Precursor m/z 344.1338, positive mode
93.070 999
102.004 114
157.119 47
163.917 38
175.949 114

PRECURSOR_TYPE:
[M+H]+
Give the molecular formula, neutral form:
C14H16F3N5O2
What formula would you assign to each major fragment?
93.070 C7H9+
Unsaturation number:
8
Substance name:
3-(4-{[1-(2,2,2-trifluoroethyl)-1H-1,2,3,4-tetrazol-5-yl]methyl}morpholin-2-yl)phenol
Q: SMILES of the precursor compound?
Oc1cccc(C2CN(Cc3nnnn3CC(F)(F)F)CCO2)c1
MS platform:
Bruker timsTOF Pro 2
CE:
60 eV
CCS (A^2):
195.6
